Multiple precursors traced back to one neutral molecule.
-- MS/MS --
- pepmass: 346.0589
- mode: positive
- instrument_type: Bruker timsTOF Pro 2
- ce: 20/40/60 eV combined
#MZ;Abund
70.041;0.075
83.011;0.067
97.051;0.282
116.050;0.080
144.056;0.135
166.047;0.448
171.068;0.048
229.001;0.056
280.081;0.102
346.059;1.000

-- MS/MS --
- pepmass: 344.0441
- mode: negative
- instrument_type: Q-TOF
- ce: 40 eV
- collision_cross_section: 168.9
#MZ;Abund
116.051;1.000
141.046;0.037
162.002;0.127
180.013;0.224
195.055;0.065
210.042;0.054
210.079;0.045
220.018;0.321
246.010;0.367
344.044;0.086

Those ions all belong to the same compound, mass 345.0516 from 346.0589 as [M+H]+; 345.0514 from 344.0441 as [M-H]-.
What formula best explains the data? C12H10F3N5O2S
Fragment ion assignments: from the [M-H]- precursor, 246.010 C9H4N5O2S-; 220.018 C9H6N3O2S-; 180.013 C8H6NO2S-; 162.002 C8H4NOS-; 116.051 C8H6N-
Structure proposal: Cc1ccc(C#N)cc1S(=O)(=O)Nc1ncn(CC(F)(F)F)n1
